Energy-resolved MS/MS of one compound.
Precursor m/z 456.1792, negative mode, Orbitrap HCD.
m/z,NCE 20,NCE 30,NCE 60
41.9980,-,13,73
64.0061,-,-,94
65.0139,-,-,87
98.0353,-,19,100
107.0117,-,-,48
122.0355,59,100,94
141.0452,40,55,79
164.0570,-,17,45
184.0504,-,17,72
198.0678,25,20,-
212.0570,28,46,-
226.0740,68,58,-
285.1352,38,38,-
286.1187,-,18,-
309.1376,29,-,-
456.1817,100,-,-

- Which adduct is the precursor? [M-H]-
- Which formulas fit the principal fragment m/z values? 226.0740 C11H8N5O-, 212.0570 C10H6N5O-, 141.0452 C9H5N2-, 41.9980 CNO-
- Which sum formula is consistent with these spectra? C24H23N7O3
- What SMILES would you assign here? O=C(Cn1cnc2c(nnn2-c2ccccc2)c1=O)NCc1ccccc1CN1CCCC1=O
